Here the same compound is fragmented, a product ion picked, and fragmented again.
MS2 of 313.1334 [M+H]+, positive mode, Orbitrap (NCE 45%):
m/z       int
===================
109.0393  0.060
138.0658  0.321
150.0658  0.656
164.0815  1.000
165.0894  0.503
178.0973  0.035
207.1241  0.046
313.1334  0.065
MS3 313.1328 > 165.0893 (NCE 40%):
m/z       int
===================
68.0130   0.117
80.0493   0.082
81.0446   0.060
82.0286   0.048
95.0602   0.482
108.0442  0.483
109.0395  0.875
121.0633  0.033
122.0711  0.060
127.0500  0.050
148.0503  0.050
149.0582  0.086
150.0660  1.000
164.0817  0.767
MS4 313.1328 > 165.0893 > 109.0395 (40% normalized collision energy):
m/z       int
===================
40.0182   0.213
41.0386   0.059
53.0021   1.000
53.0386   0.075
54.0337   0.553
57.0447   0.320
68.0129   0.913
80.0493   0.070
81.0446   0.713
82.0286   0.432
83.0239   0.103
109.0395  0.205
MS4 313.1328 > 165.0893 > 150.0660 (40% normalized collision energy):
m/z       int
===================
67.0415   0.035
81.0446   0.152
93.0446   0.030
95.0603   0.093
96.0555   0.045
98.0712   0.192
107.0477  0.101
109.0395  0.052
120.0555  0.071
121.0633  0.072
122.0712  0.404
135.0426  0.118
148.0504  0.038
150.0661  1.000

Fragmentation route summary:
C13H21N4O3S+ -(C5H10NO2S)-> C8H11N3O+ -(C3H6N)-> C5H5N2O+
C13H21N4O3S+ -(C5H10NO2S)-> C8H11N3O+ -(CH3)-> C7H8N3O+
FORMULA: C13H20N4O3S
SMILES: COc1ccnc(N2CC(CN(C)S(=O)(=O)C3CC3)C2)n1
NAME: N-{[1-(4-methoxypyrimidin-2-yl)azetidin-3-yl]methyl}-N-methylcyclopropanesulfonamide
